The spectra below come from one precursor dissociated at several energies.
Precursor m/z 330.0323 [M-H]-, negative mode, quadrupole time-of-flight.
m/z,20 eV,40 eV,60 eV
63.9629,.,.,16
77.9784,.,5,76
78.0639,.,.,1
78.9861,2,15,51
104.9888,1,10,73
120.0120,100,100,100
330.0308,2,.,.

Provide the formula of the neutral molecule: C12H14ClN3O4S
Please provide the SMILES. COc1c(Cl)cccc1-c1noc(C(C)NS(C)(=O)=O)n1
Name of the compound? N-{1-[3-(3-chloro-2-methoxyphenyl)-1,2,4-oxadiazol-5-yl]ethyl}methanesulfonamide
